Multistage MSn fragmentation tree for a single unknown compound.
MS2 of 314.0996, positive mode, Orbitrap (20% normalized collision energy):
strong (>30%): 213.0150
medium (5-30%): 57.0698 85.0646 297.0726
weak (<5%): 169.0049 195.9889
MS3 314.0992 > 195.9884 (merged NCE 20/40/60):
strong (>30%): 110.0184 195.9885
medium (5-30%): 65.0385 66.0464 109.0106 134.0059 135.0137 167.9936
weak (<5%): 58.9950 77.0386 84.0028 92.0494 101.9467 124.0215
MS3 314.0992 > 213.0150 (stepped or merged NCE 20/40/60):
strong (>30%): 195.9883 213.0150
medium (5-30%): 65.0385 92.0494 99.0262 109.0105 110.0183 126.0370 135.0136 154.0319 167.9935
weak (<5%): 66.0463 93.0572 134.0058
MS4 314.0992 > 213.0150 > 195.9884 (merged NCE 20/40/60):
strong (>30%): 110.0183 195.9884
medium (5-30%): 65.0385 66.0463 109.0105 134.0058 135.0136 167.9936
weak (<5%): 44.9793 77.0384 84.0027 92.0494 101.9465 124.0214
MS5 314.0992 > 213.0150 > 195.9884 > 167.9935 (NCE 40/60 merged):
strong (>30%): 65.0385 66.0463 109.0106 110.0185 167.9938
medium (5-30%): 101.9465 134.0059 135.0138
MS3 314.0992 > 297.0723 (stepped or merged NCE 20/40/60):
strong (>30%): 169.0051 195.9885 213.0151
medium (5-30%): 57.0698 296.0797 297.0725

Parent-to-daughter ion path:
C13H20N3O2S2+ -(C5H14N2O)-> C8H6NOS2+
C13H20N3O2S2+ -(C5H11NO)-> C8H9N2OS2+ -(H3N)-> C8H6NOS2+ -(CO)-> C7H6NS2+
C13H20N3O2S2+ -(H3N)-> C13H17N2O2S2+
ADDUCT	[M+H]+
FORMULA	C13H19N3O2S2
SMILES	Cc1sc(NC(=S)NC(=O)CC(C)C)c(C(N)=O)c1C
